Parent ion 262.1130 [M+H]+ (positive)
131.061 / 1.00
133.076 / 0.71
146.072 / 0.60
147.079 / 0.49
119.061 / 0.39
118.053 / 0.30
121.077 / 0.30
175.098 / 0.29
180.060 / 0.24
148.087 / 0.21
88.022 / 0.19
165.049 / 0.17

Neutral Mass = 261.1048
Candidate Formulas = C13H21Cl2N (+2.4 ppm), C12H15N5S (+3.5 ppm), C6H17F2N5O2S (-5.3 ppm), C8H15N5O5 (-6.1 ppm), C11H19NO4S (+8.6 ppm); 16 CHNOPSFCl formulas within 10 ppm
Formula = C12H15N5S
Groups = pyrrolidine
Smiles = CCc1nsc(N2CCC(c3cnccn3)C2)n1
Instrument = Bruker timsTOF Pro 2
Collision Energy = 40 eV
Ccs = 159.6
